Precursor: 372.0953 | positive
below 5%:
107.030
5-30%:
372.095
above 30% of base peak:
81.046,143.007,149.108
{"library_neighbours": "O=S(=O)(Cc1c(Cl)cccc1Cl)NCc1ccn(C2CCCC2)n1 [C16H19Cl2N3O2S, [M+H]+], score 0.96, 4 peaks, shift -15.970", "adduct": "[M+H]+", "candidate_formulas": "C17H9N9O2 (+0.3 ppm), C16H19ClFN3O2S (+2.6 ppm), C9H18F4N3O6P (+2.9 ppm), C13H23Cl2F4NS (+4.3 ppm); 126 CHNOPSFCl formulas within 10 ppm", "formula": "C16H19ClFN3O2S", "smiles": "O=S(=O)(Cc1ccc(Cl)c(F)c1)NCc1ccn(C2CCCC2)n1", "instrument": "Bruker timsTOF Pro 2", "collision_energy": "stepped 20/40/60 eV", "ccs": "183.7"}
